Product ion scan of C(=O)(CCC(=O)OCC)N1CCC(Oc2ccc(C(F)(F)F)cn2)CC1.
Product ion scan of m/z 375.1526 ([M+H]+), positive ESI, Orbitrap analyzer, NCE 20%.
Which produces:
INTENSE (>30%): 166.0862 [C9H12NO2+] | MODERATE (5-30%): 84.0807 [C5H10N+]	129.0545 [C6H9O3+]	212.1283 [C11H18NO3+]	329.1107 [C15H16F3N2O3+]	375.1516 [C17H22F3N2O4+] | FAINT (<5%): 101.0233 [C4H5O3+]	164.0320 [C6H5F3NO+]
